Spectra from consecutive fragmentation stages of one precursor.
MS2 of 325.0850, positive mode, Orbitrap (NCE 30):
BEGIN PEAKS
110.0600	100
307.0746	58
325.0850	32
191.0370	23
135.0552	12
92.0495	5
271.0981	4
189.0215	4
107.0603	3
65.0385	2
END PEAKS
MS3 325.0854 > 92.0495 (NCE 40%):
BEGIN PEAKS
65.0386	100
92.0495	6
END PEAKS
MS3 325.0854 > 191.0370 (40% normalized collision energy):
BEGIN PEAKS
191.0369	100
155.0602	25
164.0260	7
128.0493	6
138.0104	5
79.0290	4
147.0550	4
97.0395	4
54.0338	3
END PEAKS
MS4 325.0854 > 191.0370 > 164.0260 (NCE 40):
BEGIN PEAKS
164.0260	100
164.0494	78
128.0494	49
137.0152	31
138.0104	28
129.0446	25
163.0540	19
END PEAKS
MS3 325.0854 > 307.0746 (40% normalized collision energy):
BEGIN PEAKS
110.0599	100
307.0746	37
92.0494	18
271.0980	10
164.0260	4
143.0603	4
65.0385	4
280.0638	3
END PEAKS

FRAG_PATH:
C17H14ClN4O+ -(C11H8ClN3O)-> C6H6N+
C17H14ClN4O+ -(C7H6N2O)-> C10H8ClN2+ -(CHN)-> C9H7ClN+
C17H14ClN4O+ -(H2O)-> C17H12ClN4+
{"adduct": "[M+H]+", "formula": "C17H13ClN4O", "smiles": "c1(C(=O)NCc2ccccn2)ccnc(-c2ccc(Cl)cc2)n1"}
